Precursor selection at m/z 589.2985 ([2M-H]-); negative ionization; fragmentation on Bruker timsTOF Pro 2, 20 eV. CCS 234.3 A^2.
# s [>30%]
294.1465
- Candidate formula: C14H21N3O4
- Peak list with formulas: 294.1465 C14H20N3O4-
